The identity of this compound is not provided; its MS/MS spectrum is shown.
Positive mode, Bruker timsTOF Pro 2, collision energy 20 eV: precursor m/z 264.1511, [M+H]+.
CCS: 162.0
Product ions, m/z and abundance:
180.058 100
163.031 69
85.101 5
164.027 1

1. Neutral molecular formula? C14H18FN3O
2. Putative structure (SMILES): CCC(C)(CC)NC(=O)c1nc2ccccn2c1F
